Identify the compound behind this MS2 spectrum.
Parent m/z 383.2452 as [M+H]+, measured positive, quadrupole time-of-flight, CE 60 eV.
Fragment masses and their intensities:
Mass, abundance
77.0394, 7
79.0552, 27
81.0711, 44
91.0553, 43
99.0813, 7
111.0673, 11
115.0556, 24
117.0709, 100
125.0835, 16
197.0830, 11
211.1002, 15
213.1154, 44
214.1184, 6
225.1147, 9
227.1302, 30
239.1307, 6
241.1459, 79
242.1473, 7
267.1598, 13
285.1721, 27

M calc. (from [M+H]+): 383.2452 - 1.0073 = 382.2379 Da
Mass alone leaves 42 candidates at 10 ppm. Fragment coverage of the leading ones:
C20H35N2O3P -1.6 ppm, 67%
C22H30N4O2 +2.7 ppm, 95%
C21H34O6 +6.2 ppm, 88%
C22H30N4O2 accounts for the largest share of fragment intensity and is selected (+2.7 ppm, RDBE 10).
Main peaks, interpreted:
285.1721 C16H21N4O+, loss of C6H10O
241.1459 C14H17N4+, loss of C8H14O2
227.1302 C13H15N4+, loss of C9H16O2
213.1154 C12H13N4+, loss of C10H18O2
117.0709 C9H9+, loss of C13H22N4O2
91.0553 C7H7+, loss of C15H24N4O2; benzyl/tropylium
81.0711 C6H9+, loss of C16H22N4O2
Substructures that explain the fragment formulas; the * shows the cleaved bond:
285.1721 *n1c(C2CCc3ccccc32)nnc1N1CCOC(C)C1
117.0709 *C1CCc2ccccc21
91.0553 *Cc1ccccc1*
So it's CC1CN(c2nnc(C3CCc4ccccc43)n2CC2CCCCO2)CCO1, which fits C22H30N4O2.
